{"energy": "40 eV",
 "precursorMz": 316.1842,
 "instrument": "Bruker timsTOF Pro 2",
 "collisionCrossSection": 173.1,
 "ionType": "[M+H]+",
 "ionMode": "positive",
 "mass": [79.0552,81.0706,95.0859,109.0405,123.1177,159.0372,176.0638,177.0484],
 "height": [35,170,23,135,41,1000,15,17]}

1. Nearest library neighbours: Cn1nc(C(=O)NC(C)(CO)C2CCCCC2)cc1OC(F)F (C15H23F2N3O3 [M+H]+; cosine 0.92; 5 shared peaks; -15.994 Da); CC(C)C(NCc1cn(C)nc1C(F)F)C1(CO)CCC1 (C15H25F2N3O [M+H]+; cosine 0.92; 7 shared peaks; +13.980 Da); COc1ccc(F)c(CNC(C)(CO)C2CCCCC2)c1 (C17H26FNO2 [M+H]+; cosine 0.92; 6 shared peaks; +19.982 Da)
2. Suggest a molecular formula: C15H23F2N3O2
3. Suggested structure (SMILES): Cc1cc(C(=O)NC(C(C)C)C2(CO)CCC2)nn1C(F)F
